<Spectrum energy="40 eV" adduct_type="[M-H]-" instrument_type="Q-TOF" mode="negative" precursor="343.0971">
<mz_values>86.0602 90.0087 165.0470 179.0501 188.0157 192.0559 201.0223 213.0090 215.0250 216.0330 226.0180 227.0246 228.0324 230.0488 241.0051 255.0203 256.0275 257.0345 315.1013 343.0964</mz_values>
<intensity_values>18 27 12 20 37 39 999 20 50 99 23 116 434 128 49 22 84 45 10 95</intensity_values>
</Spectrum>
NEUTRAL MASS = 344.1040
FORMULA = C17H17ClN4O2
SMILES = Cc1cc(Cl)c2ncc(C#N)c(NCC(=O)N3CCOCC3)c2c1
